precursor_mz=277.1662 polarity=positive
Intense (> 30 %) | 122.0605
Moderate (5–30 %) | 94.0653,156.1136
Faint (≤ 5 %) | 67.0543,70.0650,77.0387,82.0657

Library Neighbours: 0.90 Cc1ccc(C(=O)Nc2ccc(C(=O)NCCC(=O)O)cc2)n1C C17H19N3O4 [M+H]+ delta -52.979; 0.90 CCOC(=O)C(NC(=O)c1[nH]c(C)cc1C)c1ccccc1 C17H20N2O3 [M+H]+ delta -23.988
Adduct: [M+H]+
Candidate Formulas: C14H20N4O2 (+1.1 ppm), C9H21ClN8 (+4.2 ppm), C12H25N2O3P (-4.9 ppm), C13H25ClN2O2 (-5.5 ppm); 9 CHNOPSFCl formulas within 10 ppm
Formula: C14H20N4O2
Precursor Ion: C14H21N4O2+
Fragments: 156.1136 C7H14N3O+, 122.0605 C7H8NO+, 94.0653 C6H8N+, 67.0543 C5H7+
Smiles: C1CC2C(CN1C(=O)c1[nH]c(C)cc1C)NC(=O)N2C
Instrument: Bruker timsTOF Pro 2
Collision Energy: 20/40/60 eV combined
Ccs: 160.9
